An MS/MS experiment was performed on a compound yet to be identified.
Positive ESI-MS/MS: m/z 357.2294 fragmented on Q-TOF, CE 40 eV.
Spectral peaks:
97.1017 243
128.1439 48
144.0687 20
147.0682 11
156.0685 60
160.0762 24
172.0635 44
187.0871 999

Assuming [M+H]+, subtracting the adduct gives 357.2294 - 1.0073 = 356.2221 Da for the neutral.
33 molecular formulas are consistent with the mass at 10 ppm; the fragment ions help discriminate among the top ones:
C20H28N4O2 +2.5 ppm, 100%
C10H26F2N10O2 +3.6 ppm, 90%
C15H29ClN8 +4.9 ppm, 95%
C13H25FN10O +6.8 ppm, 31%
C25H28N2 -8.8 ppm, 26%
Fragment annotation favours C20H28N4O2, with a +2.5 ppm error and RDBE of 9.
Working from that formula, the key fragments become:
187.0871 C11H11N2O+, loss of C9H18N2O
172.0635 C10H8N2O+, loss of C10H21N2O
156.0685 C10H8N2+, loss of C10H21N2O2
128.1439 C8H18N+, loss of C12H11N3O2
97.1017 C7H13+, loss of C13H16N4O2
Cleavage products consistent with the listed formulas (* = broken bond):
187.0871 *Cc1ccn(-c2ccc(OC)cc2)n1
172.0635 *c1ccn(-c2ccc(OC)cc2)n1
156.0685 *Cc1ccn(-c2ccc(*)cc2)n1
128.1439 *N(C)C1CCC(C)CC1
Record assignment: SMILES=COc1ccc(-n2ccc(CNC(=O)N(C)C3CCC(C)CC3)n2)cc1; formula=C20H28N4O2
Stereo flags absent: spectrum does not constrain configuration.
